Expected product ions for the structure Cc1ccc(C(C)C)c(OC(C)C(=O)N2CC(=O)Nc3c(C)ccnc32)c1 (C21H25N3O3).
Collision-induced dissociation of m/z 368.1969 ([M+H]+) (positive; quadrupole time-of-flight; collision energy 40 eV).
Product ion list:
162.067 100 C8H8N3O+
190.098 93 C10H12N3O+
218.093 91 C11H12N3O2+
163.074 48 C10H11O2+
134.072 15 C7H8N3+
162.103 9 C9H12N3+
105.070 9 C8H9+
177.128 8 C12H17O+
149.096 8 C10H13O+
136.087 7 C7H10N3+
121.065 7
135.079 5 C9H11O+
176.082 3 C9H10N3O+
